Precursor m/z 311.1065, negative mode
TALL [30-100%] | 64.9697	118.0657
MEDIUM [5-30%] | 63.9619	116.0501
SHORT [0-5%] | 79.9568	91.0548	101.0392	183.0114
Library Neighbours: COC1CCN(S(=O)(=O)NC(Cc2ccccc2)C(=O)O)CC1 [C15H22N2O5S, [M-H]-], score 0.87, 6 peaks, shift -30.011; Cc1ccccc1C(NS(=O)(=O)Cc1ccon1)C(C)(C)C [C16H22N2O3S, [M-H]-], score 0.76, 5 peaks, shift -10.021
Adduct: [M-H]-
Formula: C14H20N2O4S
Fragments: 118.0657 C8H8N-; 116.0501 C8H6N-; 79.9568 O3S-; 64.9697 HO2S-; 63.9619 O2S-
Rdbe: 6
Smiles: CC1CCCN1S(=O)(=O)NC(Cc1ccccc1)C(=O)O
Instrument: Orbitrap ID-X
Collision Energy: NCE 60%
